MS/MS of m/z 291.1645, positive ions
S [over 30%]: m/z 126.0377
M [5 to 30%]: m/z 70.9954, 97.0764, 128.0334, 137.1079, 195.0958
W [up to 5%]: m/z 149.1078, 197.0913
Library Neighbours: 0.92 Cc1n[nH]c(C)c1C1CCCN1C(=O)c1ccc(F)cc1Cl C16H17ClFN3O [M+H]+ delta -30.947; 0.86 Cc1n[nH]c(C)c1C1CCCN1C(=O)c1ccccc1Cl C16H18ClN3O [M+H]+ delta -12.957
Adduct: [M+H]+
Neutral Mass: 290.1565
Formula: C15H22N4S
Smiles: CCc1nc(CN2CCCC2c2nc(C)c(C)[nH]2)cs1
Instrument: Bruker timsTOF Pro 2
Collision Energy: 40 eV
Ccs: 167.3
